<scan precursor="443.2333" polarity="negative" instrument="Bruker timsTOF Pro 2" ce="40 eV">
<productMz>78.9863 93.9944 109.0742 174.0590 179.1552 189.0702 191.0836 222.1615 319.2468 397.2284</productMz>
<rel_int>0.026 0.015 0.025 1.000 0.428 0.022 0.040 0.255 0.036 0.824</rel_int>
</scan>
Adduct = [M+HCOO]-
Formula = C19H34N4O3S
Smiles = CC(C)CCn1ncc(C(=O)NCC2CCN(S(C)(=O)=O)CC2)c1C(C)C
